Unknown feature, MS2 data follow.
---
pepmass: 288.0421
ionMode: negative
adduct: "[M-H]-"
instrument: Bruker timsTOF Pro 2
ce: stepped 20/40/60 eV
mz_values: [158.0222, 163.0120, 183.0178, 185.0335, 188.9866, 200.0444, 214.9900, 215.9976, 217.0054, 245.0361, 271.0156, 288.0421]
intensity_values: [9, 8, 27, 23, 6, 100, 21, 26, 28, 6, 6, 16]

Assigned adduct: [M-H]-. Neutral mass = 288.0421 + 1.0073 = 289.0494 Da.
50 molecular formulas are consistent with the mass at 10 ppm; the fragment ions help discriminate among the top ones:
C9H7N9OS -0.2 ppm, 84%
C11H10F3N3OS -1.0 ppm, 100%
C7H16ClN3O5S -1.9 ppm, 85%
C8H11N5O5S +4.5 ppm, 76%
C6H13F2N5O2S2 +5.2 ppm, 87%
Best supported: C11H10F3N3OS, mass error -1.0 ppm, RDBE 7.
Interpreting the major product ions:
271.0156 C11H6F3N2OS-, loss of ammonia (H3N)
245.0361 C10H8F3N2S-, loss of isocyanic acid (CHNO)
217.0054 C8H4F3N2S-, loss of C3H5NO
215.9976 C8H3F3N2S-, loss of C3H6NO
214.9900 C8H2F3N2S-, loss of C3H7NO
188.9866 C7H2F3NS-, loss of C4H7N2O
185.0335 C8H4F3N2-, loss of C3H5NOS
183.0178 C8H2F3N2-, loss of C3H7NOS
158.0222 C7H3F3N-, loss of C4H6N2OS
Portions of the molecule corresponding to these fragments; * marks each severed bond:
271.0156 *C(=O)C(C)Sc1nc(C)cc(C(F)(F)F)c1C#N
245.0361 *C(C)Sc1nc(C)cc(C(F)(F)F)c1C#N
217.0054 *Sc1nc(C)cc(C(F)(F)F)c1C#N
215.9976 *Sc1nc(C)cc(C(F)(F)F)c1C#N
Spectrum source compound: Cc1cc(C(F)(F)F)c(C#N)c(SC(C)C(N)=O)n1, C11H10F3N3OS.
